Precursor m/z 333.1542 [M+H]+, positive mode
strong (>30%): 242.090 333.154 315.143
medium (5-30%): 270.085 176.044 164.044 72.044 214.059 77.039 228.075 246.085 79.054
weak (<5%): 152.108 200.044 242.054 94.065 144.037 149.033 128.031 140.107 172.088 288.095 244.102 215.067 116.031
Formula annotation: C14H19F3N4O2
Fragment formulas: 315.143 C14H18F3N4O+, 270.085 C12H11F3N3O+, 242.090 C11H11F3N3+, 176.044 C6H5F3N3+, 164.044 C5H5F3N3+
SMILES: CN(C)C(=O)CC1(O)CCCN(c2ccc(C(F)(F)F)nn2)C1
MS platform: Bruker timsTOF Pro 2
Which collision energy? 20/40/60 eV combined
CCS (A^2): 171.1
